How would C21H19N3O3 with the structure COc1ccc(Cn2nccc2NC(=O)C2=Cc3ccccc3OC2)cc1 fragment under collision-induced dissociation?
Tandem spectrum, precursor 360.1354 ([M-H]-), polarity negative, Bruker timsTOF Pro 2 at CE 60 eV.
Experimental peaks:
93.0343/0.15(C6H5O-)  103.0548/0.08(C8H7-)  117.0344/0.14(C8H5O-)  118.0298/0.09  130.0423/0.32(C7H4N3-)  131.0503/1.00(C9H7O-)  181.0409/0.24(C11H5N2O-)  224.0464/0.11(C12H6N3O2-)
Collision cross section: 192.8
